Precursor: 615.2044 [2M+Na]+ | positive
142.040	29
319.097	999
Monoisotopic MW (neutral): 296.1073. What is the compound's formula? C16H13FN4O. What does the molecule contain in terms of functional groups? amide; benzene ring; imidazole; aryl fluoride. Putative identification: N-[(1R,2S)-2-(4-fluorophenyl)cyclopropyl]imidazo[1,2-a]pyrazine-8-carboxamide. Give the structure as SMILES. O=C(NC1CC1c1ccc(F)cc1)c1nccn2ccnc12. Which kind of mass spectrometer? Bruker timsTOF Pro 2. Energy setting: 40 eV. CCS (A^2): 231.8.
